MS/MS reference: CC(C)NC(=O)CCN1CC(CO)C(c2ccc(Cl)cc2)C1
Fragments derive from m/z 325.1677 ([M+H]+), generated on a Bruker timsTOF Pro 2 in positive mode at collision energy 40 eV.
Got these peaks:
peak_mz	relative abundance	ion
125.016	0.22	C7H6Cl+
127.055	0.04	C10H7+
128.062	0.04	C10H8+
129.070	0.02	C10H9+
130.078	0.02	C10H10+
142.078	0.02	C11H10+
151.031	0.27	C9H8Cl+
159.105	0.03	C11H13N+
163.031	0.21	C10H8Cl+
165.047	0.09	C10H10Cl+
168.058	0.09	C9H11ClN+
177.047	0.02	C11H10Cl+
181.042	0.03	C10H10ClO+
194.074	0.35	C11H13ClN+
206.074	0.06	C12H13ClN+
224.084	1.00	C12H15ClNO+
